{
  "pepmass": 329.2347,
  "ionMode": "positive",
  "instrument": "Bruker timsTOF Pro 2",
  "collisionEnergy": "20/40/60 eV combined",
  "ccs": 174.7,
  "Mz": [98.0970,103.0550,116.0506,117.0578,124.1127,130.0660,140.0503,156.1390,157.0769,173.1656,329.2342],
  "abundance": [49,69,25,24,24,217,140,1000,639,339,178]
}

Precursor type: [M+H]+. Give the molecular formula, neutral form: C19H28N4O. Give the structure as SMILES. COCCN1CCC(CNCc2c[nH]nc2-c2ccccc2)CC1.
